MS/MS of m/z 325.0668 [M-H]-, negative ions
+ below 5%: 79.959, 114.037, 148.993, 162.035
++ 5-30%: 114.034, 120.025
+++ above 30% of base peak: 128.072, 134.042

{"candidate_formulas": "C14H15FN2O4S (+1.3 ppm), C12H20FO5PS (-3.8 ppm), C12H18ClF2N2O2P (-6.7 ppm), C12H21Cl2N2O2P (+7.1 ppm), C11H17Cl2FN4O2 (+8.6 ppm); 83 CHNOPSFCl formulas within 10 ppm", "formula": "C14H15FN2O4S", "rdbe": "8", "smiles": "N#Cc1cc(F)ccc1CS(=O)(=O)N1CCCCC1C(=O)O", "instrument": "Bruker timsTOF Pro 2", "collision_energy": "60 eV", "ccs": "167.9"}
